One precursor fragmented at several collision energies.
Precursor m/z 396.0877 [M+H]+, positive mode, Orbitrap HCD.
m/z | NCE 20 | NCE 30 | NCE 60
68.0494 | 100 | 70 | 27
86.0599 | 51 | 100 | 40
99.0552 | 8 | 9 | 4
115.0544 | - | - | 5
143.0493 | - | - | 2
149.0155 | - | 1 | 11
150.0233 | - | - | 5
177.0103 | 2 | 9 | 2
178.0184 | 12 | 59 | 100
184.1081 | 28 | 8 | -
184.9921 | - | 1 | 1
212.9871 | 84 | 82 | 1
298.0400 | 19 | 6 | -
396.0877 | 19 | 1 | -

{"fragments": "298.0400 C14H14Cl2NO2+, 212.9871 C10H7Cl2O+, 184.1081 C8H14N3O2+, 149.0155 C9H6Cl+, 86.0599 C4H8NO+, 68.0494 C4H6N+", "formula": "C18H19Cl2N3O3", "name": "(3R,5R)-1-[2-(2,4-dichlorophenyl)cyclopropanecarbonyl]-5-(5-ethyl-1,3,4-oxadiazol-2-yl)pyrrolidin-3-ol", "smiles": "CCc1nnc(C2CC(O)CN2C(=O)C2CC2c2ccc(Cl)cc2Cl)o1"}
